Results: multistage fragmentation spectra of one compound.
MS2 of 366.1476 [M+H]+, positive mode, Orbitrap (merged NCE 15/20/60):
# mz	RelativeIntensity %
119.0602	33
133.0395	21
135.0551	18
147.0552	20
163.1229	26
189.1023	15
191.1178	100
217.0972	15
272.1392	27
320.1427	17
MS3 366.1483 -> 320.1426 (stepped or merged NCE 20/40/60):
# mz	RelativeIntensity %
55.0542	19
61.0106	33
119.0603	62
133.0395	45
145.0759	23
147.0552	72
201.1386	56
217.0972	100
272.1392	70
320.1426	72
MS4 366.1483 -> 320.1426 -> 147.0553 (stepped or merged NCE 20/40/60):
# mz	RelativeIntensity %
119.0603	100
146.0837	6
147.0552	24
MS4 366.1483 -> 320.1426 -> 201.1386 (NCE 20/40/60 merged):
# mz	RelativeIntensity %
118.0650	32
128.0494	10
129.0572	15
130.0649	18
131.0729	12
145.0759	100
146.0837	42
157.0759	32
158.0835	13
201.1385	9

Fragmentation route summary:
C17H24N3O4S+ -(CH2O2)-> C16H22N3O2S+ -(C8H15NOS)-> C8H7N2O+
1. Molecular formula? C17H23N3O4S
2. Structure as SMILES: CSCCC(NC(=O)N1c2ccccc2NC(=O)C1C(C)C)C(=O)O
